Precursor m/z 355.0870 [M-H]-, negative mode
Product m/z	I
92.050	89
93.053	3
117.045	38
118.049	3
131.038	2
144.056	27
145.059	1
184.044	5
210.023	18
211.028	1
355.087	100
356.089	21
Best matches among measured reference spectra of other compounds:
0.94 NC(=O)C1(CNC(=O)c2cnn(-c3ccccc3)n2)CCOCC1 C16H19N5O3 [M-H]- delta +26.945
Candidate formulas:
C17H16N4O3S (-0.1 ppm), C14H14F6N2O2 (-4.7 ppm), C19H14F2N2O3 (-8.3 ppm), C13H19ClF6O2 (-9.8 ppm); 114 CHNOPSFCl formulas within 10 ppm
Molecular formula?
C17H16N4O3S
Structure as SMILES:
Cc1ccc(S(C)(=O)=O)cc1NC(=O)c1cnn(-c2ccccc2)n1
Which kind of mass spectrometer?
Bruker timsTOF Pro 2
Collision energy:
stepped 20/40/60 eV
Collision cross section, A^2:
202.3
